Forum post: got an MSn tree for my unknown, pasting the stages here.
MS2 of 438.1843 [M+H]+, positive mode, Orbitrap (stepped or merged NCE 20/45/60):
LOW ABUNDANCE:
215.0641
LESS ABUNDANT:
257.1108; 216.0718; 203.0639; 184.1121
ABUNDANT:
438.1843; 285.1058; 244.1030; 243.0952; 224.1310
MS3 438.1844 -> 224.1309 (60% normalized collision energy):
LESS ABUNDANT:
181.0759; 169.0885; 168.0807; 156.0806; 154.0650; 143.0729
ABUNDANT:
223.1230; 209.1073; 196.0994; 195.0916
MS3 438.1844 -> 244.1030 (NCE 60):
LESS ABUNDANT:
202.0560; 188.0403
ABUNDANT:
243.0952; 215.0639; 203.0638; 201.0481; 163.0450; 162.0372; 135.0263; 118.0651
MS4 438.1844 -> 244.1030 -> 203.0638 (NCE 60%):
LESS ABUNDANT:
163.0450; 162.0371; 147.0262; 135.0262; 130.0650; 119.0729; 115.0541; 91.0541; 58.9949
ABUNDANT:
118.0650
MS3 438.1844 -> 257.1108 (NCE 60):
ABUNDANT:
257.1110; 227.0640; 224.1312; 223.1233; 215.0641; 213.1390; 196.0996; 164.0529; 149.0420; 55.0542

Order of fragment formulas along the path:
C24H28N3O3S+ -(C10H12NO3)-> C14H16N2S+ -(C3H5)-> C11H11N2S+
C24H28N3O3S+ -(C9H11NO3)-> C15H17N2S+
formula	C24H27N3O3S
smiles	COc1ccc(OC)c(NC(=O)CSC2=NC3(CCCC3)N=C2c2ccc(C)cc2)c1
